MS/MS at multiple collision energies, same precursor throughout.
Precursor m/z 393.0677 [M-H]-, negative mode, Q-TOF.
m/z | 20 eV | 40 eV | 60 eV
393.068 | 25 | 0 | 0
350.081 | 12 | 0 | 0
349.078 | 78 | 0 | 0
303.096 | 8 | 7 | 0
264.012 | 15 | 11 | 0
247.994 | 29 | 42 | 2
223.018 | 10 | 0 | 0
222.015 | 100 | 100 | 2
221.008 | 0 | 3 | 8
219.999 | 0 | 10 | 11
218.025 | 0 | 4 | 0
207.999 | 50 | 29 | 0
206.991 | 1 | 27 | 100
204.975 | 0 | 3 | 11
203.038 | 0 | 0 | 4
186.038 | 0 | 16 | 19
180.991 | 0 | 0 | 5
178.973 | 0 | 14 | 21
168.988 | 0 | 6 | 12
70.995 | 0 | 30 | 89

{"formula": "C18H19ClN2O4S", "smiles": "Cc1nc(-c2cccc(Cl)c2)sc1C(=O)N(CC(=O)O)C1CCOCC1"}
